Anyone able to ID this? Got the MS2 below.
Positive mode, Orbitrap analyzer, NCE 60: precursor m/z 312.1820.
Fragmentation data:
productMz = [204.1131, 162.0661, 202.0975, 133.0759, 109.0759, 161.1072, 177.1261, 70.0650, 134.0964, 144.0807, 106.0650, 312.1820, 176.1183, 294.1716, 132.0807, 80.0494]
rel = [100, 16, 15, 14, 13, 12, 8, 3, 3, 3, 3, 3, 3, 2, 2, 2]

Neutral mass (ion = [M+H]+): 312.1820 - 1.0073 = 311.1747 Da.
How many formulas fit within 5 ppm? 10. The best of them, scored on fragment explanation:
C17H21N5O +0.4 ppm, 100%
C9H23ClFN9 -0.6 ppm, 72%
C14H22FN5O2 -3.3 ppm, 91%
C12H21F4N5 +4.5 ppm, 9%
C15H26N3O2P -4.9 ppm, 91%
The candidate C17H21N5O wins on explained fragment intensity; error +0.4 ppm, RDBE 10.
Explaining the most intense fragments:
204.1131 C11H14N3O+, loss of C6H8N2
202.0975 C11H12N3O+, loss of C6H10N2
177.1261 C10H15N3+, loss of C7H7N2O
162.0661 C8H8N3O+, loss of C9H14N2
161.1072 C10H13N2+, loss of C7H9N3O
133.0759 C8H9N2+, loss of C9H13N3O
109.0759 C6H9N2+, loss of C11H13N3O
Fragments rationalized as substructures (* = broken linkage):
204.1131 *C(=O)NCc1ccnc(N2CCCC2)c1
202.0975 *C(=O)NCc1ccnc(N2CCCC2)c1
177.1261 *NCc1ccnc(N2CCCC2)c1
162.0661 *CNC(=O)c1cc(CC)ncn1
Structure: CCc1cc(C(=O)NCc2ccnc(N3CCCC3)c2)ncn1 (C17H21N5O).
